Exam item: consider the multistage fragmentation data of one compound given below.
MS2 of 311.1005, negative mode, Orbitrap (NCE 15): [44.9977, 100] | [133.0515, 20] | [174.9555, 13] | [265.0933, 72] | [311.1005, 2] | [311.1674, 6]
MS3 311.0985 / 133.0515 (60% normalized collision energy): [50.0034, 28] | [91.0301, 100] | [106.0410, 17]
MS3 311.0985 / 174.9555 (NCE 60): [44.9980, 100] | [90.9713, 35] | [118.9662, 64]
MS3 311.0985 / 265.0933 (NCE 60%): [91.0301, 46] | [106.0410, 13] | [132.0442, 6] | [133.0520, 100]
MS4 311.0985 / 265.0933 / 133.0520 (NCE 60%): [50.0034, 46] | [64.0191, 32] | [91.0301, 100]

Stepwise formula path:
C12H15N4O6-, minus C6H10O6 gives C6H5N4-
C12H15N4O6-, minus CH2O2 gives C11H13N4O4-, minus C5H8O4 gives C6H5N4-
Adduct: [M+HCOO]-
Formula: C11H14N4O4
Class: Nucleosides, nucleotides, and analogues / Pyrrolopyrimidine nucleosides and nucleotides
Smiles: C1(O)C(O)C(CO)OC1n1ccc2c(N)ncnc21
Name: tubercidin
